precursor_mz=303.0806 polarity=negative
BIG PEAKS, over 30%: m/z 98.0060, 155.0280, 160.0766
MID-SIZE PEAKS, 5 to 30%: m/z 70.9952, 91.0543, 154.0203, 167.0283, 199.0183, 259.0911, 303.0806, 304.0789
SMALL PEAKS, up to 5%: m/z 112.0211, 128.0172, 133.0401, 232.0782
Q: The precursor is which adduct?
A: [M-H]-
Q: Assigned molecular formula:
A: C15H16N2O3S
Q: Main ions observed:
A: 259.0911 C14H15N2OS-, 167.0283 C7H7N2OS-, 160.0766 C10H10NO-, 155.0280 C6H7N2OS-, 98.0060 C4H4NS-
Q: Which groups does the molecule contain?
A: carboxylic acid, amide, benzene ring, thiazole
Q: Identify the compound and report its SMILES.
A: Cc1ncsc1C(=O)N(CCc1ccccc1)CC(=O)O
Q: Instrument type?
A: Bruker timsTOF Pro 2
Q: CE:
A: 20 eV
Q: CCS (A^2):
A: 184.7
